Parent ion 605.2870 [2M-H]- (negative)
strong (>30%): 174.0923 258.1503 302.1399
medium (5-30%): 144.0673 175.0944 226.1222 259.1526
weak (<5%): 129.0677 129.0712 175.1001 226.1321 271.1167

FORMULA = C17H21NO4
FRAGMENTS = 302.1399 C17H20NO4-; 258.1503 C16H20NO2-; 174.0923 C11H12NO-
SMILES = COC1(C(=O)O)CCN(C(=O)C2CCc3ccccc3C2)C1
INSTRUMENT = Bruker timsTOF Pro 2
COLLISION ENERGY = 60 eV
CCS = 243.4
